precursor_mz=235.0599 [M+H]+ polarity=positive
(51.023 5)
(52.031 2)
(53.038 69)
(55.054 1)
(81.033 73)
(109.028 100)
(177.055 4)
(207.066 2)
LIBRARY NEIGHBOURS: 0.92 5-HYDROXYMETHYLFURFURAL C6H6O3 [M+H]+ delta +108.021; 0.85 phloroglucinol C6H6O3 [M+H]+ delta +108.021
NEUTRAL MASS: 234.0528
CANDIDATE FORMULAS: C12H10O5 (-0.9 ppm), C8H6F4N4 (-1.0 ppm), C7H10F4O4 (+4.7 ppm), C7H13F3O3S (-4.8 ppm); 10 CHNOPSFCl formulas within 5 ppm
FORMULA: C12H10O5
NAME: Cirsiumaldehyde
SMILES: O=Cc1ccc(COCc2ccc(C=O)o2)o1
INSTRUMENT: Orbitrap ID-X, MSn scans merged into one pseudo-MS2
COLLISION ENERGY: merged NCE 15/20/40/60
